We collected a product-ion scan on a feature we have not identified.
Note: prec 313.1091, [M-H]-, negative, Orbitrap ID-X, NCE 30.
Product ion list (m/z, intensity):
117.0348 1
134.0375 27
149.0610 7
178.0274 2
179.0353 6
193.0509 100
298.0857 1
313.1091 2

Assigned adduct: [M-H]-. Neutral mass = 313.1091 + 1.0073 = 314.1164 Da.
The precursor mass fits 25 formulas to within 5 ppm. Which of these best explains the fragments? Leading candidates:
C15H19FO6 -0.6 ppm, 100%
C18H18O5 +3.0 ppm, 100%
C16H20F2O2S +3.7 ppm, 99%
C8H16F2N6O5 +4.3 ppm, 98%
Coverage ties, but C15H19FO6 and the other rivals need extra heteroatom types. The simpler C18H18O5 is right (+3.0 ppm; RDBE 10).
Consistent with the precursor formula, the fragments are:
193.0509 C10H9O4-, loss of C8H8O
179.0353 C9H7O4-, loss of C9H10O; caffeate
149.0610 C9H9O2-, loss of C9H8O3
134.0375 C8H6O2-, loss of C10H11O3
Matched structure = p-Hydroxyphenethyl trans-ferulate, C18H18O5, COc1cc(C=CC(=O)OCCc2ccc(O)cc2)ccc1O
What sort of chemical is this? Cinnamic acids and derivatives
